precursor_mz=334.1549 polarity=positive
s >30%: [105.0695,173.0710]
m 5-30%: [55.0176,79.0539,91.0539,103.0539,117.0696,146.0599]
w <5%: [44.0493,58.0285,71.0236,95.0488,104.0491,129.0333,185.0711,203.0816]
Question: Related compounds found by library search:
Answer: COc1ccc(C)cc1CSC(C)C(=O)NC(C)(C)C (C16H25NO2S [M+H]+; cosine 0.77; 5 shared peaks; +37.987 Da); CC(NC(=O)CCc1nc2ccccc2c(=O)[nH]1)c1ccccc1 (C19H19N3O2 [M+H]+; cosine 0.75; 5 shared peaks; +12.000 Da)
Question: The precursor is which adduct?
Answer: [M+H]+
Question: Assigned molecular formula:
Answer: C20H19N3O2
Question: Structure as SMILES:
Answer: c1(-c2ccccc2)cc(=O)n(CC(=O)NC(C)c2ccccc2)cn1
Question: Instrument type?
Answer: Orbitrap ID-X
Question: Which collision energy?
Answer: 60% (normalized)
